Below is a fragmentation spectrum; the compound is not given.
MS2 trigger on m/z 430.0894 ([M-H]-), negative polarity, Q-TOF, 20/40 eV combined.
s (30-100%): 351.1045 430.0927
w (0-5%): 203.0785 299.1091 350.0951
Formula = C20H21N3O4S2
Smiles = CS(=O)(=O)N1CCCc2cc(-c3csc(CC(=O)NCc4ccco4)n3)ccc21
Name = N-[(furan-2-yl)methyl]-2-[4-(1-methanesulfonyl-1,2,3,4-tetrahydroquinolin-6-yl)-1,3-thiazol-2-yl]acetamide
